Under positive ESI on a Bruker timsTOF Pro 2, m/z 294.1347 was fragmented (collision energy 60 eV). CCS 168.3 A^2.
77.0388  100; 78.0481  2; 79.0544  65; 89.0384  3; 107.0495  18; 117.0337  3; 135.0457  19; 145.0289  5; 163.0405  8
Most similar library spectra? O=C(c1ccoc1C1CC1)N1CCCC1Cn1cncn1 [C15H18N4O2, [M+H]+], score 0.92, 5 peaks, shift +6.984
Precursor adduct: [M+H]+
Elemental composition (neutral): C15H19NO5
Interpret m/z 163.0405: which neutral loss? C6H13NO2
Which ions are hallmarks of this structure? 77.0388 = phenyl
Structure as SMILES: Cc1c(C(=O)O)cccc1C(=O)NCC1(CO)CCOC1
